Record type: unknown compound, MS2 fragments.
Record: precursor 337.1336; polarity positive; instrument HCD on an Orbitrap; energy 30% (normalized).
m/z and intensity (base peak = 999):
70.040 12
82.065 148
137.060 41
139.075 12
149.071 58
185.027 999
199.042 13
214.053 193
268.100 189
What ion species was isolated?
[M+H]+
Exact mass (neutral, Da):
336.1256
Assigned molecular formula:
C15H20N4O3S
How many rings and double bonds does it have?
8
What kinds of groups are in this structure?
sulfonamide; benzene ring; piperidine
Enter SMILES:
CCOc1ccc(S(=O)(=O)N2CCC(n3ccnn3)CC2)cc1
